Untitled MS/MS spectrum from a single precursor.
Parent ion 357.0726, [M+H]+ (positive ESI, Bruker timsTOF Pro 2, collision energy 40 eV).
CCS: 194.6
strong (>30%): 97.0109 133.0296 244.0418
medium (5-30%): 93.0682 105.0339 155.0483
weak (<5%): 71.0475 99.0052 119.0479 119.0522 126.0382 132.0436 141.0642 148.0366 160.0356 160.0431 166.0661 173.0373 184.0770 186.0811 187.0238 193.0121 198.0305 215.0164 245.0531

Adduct [M+H]+ -> M = 357.0726 - 1.0073 = 356.0653 Da
formula_candidates=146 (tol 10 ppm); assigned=C18H16N2O2S2; error=0.0 ppm; rdbe=12
Consistent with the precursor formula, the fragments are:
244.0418 C13H10NO2S+, loss of C5H7NS
133.0296 C8H5O2+, loss of C10H12N2S2
132.0436 C8H6NO+, loss of C10H11NOS2
119.0479 C8H7O+, loss of C10H10N2OS2
105.0339 C7H5O+, loss of C11H12N2OS2; benzoyl
97.0109 C5H5S+, loss of C13H12N2O2S
Annotated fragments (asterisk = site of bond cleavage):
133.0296 *C(=O)c1cccc(C(*)=O)c1
Formula C18H16N2O2S2 - structure O=C(NCc1cccs1)c1cccc(C(=O)NCc2cccs2)c1.
